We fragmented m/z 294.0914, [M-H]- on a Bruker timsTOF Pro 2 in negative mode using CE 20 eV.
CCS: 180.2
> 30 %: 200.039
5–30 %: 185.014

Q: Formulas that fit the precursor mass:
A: C11H19F2N3S2 (-0.6 ppm), C13H17N3O3S (-1.3 ppm), C11H16F3N3OS (+7.0 ppm), C9H17N3O8 (-9.8 ppm); 35 CHNOPSFCl formulas within 10 ppm
Q: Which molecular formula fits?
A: C13H17N3O3S
Q: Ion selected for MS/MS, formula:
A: C13H16N3O3S-
Q: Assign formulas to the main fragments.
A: 200.039 C8H10NO3S-; 185.014 C7H7NO3S-
Q: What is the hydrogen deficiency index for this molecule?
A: 7
Q: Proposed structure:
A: COc1ccc(S(=O)(=O)NC(C)c2cc[nH]n2)c(C)c1
